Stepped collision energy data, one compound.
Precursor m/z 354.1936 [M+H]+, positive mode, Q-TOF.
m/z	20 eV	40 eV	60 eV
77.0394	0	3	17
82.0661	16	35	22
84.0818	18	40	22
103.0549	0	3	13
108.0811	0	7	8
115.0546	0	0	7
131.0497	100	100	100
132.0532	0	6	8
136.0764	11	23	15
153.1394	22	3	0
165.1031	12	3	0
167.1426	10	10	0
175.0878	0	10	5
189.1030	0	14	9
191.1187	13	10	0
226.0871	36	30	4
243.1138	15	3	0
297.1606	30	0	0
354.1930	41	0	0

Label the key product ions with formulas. 131.0497 C9H7O+, 103.0549 C8H7+, 84.0818 C5H10N+, 82.0661 C5H8N+, 77.0394 C6H5+. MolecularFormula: C19H23N5O2. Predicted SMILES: Cc1c(C(=O)N(C)Cc2cc3ccccc3o2)nnn1C1CCNCC1. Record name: N-[(1-benzofuran-2-yl)methyl]-N,5-dimethyl-1-(piperidin-4-yl)-1H-1,2,3-triazole-4-carboxamide.
